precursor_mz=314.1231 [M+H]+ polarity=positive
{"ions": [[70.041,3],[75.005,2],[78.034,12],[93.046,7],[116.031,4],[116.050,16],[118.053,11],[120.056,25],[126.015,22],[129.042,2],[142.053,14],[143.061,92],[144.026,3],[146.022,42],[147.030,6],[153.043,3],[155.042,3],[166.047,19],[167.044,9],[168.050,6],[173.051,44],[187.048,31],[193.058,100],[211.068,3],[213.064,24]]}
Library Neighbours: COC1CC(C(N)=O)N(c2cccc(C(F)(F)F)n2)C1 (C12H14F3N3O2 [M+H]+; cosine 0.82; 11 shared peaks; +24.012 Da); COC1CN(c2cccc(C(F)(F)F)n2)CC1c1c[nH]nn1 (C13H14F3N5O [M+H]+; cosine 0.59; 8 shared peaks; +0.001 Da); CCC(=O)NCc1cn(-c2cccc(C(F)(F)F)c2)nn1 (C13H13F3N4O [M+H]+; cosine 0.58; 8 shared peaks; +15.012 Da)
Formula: C13H14F3N5O
Fragments: 213.064 C10H8F3N2+, 211.068 C10H9F2N2O+, 193.058 C10H7F2N2+, 187.048 C8H6F3N2+, 146.022 C6H3F3N+, 143.061 C9H7N2+, 126.015 C6H2F2N+, 120.056 C6H6N3+
Groups: methoxy; pyridine; pyrrolidine; trifluoromethyl
Smiles: COC1CC(c2ncn[nH]2)N(c2cccc(C(F)(F)F)n2)C1
Name: 2-[(2S,4R)-4-methoxy-2-(1H-1,2,4-triazol-5-yl)pyrrolidin-1-yl]-6-(trifluoromethyl)pyridine
Instrument: Bruker timsTOF Pro 2
Collision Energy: 60 eV
Ccs: 162.6
